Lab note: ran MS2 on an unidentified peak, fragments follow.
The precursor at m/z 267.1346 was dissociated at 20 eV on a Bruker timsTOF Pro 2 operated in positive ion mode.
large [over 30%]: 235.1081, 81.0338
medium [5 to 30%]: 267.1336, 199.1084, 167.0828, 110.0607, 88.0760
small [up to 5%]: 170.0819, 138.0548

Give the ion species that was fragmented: [M+H]+. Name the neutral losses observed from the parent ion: CH4O (methanol) to 235.1081. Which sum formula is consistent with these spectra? C13H18N2O4. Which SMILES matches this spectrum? C1C(C(=O)NCc2ccco2)CC(=O)N1CCOC.
